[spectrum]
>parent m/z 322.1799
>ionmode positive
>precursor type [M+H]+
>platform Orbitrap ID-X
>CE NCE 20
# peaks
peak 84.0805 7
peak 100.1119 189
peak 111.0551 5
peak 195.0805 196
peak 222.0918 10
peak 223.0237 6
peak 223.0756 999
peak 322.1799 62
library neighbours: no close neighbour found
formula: C21H23NO2
fragments: 223.0756 C15H11O2+; 195.0805 C14H11O+; 100.1119 C6H14N+
smiles: O=C1c2ccccc2C(O)(Cc2ccccc2)N1C1CCCCC1
